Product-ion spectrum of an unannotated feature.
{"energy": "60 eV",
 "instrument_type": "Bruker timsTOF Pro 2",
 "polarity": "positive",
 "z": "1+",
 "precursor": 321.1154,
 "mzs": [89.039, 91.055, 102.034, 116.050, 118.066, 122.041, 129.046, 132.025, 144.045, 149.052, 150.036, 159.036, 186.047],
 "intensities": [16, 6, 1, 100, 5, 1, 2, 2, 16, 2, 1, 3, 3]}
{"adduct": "[M+H]+", "neutral_mass": "320.1073", "precursor_ion": "C18H14FN4O+", "fragments": "186.047 C10H5FN3+; 159.036 C9H4FN2+; 144.045 C9H6NO+; 118.066 C8H8N+", "formula": "C18H13FN4O", "rdbe": "14", "groups": "amide, benzene ring, indole, pyrazole, aryl fluoride", "smiles": "O=C(Nc1c[nH]nc1-c1ccccc1F)c1ccc2[nH]ccc2c1", "name": "N-[3-(2-fluorophenyl)-1H-pyrazol-4-yl]-1H-indole-5-carboxamide"}
